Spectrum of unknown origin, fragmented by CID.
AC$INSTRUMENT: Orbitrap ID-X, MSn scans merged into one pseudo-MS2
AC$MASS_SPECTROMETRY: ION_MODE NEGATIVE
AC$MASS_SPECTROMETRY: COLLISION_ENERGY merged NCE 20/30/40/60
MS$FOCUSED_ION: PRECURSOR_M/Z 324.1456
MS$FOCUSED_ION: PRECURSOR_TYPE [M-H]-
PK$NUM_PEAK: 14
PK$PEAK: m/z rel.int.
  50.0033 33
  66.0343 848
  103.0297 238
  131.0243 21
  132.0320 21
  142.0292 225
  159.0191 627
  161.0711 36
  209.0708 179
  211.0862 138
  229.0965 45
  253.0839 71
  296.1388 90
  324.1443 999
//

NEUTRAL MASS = 325.1539
PRECURSOR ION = C17H18N5O2-
FRAGMENTS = 66.0343 C4H4N-; 50.0033 C3N-
FORMULA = C17H19N5O2
RDBE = 11
GROUPS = amide; benzene ring
SMILES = CC(C)n1nnc2ccc(NC(=O)CCn3cccc3)cc2c1=O
